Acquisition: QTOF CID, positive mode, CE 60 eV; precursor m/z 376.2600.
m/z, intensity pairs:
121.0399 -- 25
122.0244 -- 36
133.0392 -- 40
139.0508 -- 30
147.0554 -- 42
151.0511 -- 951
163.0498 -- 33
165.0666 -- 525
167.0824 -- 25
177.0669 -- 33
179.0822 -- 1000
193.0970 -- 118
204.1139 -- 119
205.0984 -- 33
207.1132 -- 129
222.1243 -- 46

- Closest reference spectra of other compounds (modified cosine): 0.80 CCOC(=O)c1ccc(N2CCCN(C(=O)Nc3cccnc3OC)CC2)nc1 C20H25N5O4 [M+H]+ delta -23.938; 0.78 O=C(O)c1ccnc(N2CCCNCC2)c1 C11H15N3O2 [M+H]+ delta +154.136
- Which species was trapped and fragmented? [M+H]+
- Formula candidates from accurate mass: C21H33N3O3 (+1.4 ppm), C16H33F4N3O2 (+4.9 ppm), C17H29N9O (+8.6 ppm); 21 CHNOPSFCl formulas within 10 ppm
- Top-ranked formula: C21H33N3O3
- Annotated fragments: 207.1132 C11H15N2O2+, 204.1139 C11H14N3O+, 179.0822 C9H11N2O2+, 165.0666 C8H9N2O2+, 151.0511 C7H7N2O2+
- In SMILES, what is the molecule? CC(C(=O)N1CCCN(c2ccc(C(=O)OCC)cn2)CC1)C(CC)CC
